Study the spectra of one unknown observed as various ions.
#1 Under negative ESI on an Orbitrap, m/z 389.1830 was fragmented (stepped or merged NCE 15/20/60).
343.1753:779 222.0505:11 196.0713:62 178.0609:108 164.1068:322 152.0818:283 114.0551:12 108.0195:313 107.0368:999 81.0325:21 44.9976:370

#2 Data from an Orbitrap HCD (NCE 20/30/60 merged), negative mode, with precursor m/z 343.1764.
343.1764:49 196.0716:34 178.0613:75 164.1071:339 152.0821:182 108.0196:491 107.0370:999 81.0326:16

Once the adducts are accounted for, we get 344.1848 from 389.1830 as [M+HCOO]-, 344.1837 from 343.1764 as [M-H]-.
- Neutral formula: C18H24N4O3
- Give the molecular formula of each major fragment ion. from the [M-H]- precursor, 178.0613 C8H8N3O2-, 164.1071 C10H14NO-, 152.0821 C7H10N3O-, 108.0196 C4H2N3O-
- Best-matching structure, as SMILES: CCCCOc1ccc(NC(=O)Nc2cnn(C3CCOC3)c2)cc1
